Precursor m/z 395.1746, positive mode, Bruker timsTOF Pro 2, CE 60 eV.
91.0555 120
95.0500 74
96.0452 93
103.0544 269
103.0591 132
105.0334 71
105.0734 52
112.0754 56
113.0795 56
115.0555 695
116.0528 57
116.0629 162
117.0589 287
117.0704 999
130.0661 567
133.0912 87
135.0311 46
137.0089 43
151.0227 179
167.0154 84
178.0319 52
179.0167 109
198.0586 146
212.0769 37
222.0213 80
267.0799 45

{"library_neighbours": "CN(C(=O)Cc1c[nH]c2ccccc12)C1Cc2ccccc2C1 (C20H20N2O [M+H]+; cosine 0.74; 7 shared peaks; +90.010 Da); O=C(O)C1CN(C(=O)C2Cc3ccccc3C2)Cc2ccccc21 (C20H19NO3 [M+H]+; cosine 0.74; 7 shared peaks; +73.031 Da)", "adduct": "[M+H]+", "candidate_formulas": "C18H26N4O4S (-0.4 ppm), C19H19FN8O (+1.9 ppm), C11H29ClFN6O4P (+3.2 ppm); 110 CHNOPSFCl formulas within 10 ppm", "formula": "C18H26N4O4S", "precursor_ion": "C18H27N4O4S+", "diagnostic_ions": "91.0555 = benzyl/tropylium", "smiles": "CN(C)S(=O)(=O)c1cccc2c1CCN(C(=O)NCC1(C)CCC(=O)N1)C2"}
